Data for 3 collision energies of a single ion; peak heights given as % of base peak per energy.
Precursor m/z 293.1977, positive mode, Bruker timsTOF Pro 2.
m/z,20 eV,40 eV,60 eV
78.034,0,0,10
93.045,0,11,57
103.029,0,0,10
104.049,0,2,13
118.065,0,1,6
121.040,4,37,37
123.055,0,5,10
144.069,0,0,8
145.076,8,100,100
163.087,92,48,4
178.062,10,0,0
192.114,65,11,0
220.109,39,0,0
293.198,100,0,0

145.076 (C9H9N2+) becomes the base peak at high energy, while 293.198 (C15H25N4O2+) holds that role at low energy.
- The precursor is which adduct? [M+H]+
- Anyone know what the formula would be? C15H24N4O2
- Structure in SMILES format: CC(C)CNC(=O)CNC(=O)c1cccnc1NC(C)C
- Which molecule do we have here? N-(2-methylpropyl)-2-({2-[(propan-2-yl)amino]pyridin-3-yl}formamido)acetamide
